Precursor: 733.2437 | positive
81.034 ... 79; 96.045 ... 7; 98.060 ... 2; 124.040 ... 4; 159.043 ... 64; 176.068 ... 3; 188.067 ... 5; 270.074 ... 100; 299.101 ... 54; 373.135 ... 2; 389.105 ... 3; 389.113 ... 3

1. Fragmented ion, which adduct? [2M+H]+
2. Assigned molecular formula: C18H17F3N2O3
3. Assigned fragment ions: 270.074 C13H11F3NO2+; 96.045 C5H6NO+; 81.034 C5H5O+
4. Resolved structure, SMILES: O=C(NC(c1ccccc1)C(F)(F)F)C1CC(=O)N(Cc2ccco2)C1
5. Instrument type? Bruker timsTOF Pro 2
6. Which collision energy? 60 eV
7. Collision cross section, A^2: 254.7
